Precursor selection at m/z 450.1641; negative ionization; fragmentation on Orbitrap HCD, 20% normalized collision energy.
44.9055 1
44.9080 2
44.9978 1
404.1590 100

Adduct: [M+HCOO]-
Neutral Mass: 405.1664
Candidate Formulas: C21H22F3N3O2 (-1.3 ppm), C23H26ClF2NO (-3.0 ppm), C16H25F2N5O3S (+3.2 ppm), C18H32ClN3OS2 (-4.0 ppm); 60 CHNOPSFCl formulas within 5 ppm
Formula: C21H22F3N3O2
Rdbe: 11
Smiles: O=C(CNC(=O)c1cccc(C(F)(F)F)c1)NC1CCN(Cc2ccccc2)C1
